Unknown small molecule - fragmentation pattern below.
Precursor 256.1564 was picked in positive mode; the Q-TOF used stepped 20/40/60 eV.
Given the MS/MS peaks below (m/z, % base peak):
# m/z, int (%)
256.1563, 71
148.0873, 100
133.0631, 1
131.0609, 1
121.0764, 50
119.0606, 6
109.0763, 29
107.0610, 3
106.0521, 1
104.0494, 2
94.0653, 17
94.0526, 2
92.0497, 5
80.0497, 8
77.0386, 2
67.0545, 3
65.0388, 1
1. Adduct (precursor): [M+H]+
2. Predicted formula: C14H17N5
3. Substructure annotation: aniline nitrogen; imidazole; pyrimidine
4. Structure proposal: n1cnc(N2CCc3c(ncn3C)C2)c2c1CCC2
